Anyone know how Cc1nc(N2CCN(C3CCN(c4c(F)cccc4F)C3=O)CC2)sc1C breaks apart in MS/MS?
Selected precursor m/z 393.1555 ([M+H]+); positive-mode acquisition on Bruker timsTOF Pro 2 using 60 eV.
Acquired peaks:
[70.065, 10.9]; [87.026, 24.4]; [95.029, 9.3]; [114.037, 16.0]; [128.041, 15.0]; [128.053, 17.1]; [129.048, 12.3]; [140.031, 13.2]; [141.049, 28.0]; [142.047, 100.0]; [155.064, 85.6]; [181.080, 14.4]
Ion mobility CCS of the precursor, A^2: 186.5
